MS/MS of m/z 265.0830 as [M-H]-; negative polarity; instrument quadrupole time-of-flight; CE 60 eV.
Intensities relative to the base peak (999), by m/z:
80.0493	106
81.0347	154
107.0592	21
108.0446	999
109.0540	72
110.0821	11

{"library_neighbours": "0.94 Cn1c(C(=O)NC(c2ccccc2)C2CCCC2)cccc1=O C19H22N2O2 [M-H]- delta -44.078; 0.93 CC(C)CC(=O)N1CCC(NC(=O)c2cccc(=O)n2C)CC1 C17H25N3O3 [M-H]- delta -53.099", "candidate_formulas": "C12H14N2O5 (0.0 ppm), C15H19ClS (+2.5 ppm), C13H15FN2OS (+5.1 ppm), C7H15ClF4N4 (-7.0 ppm); 23 CHNOPSFCl formulas within 10 ppm", "formula": "C12H14N2O5", "rdbe": "7", "groups": "carboxylic acid; amide; morpholine", "smiles": "O=C(O)C1COCCN1C(=O)c1coc(C2CC2)n1", "name": "4-(2-cyclopropyl-1,3-oxazole-4-carbonyl)morpholine-3-carboxylic acid"}
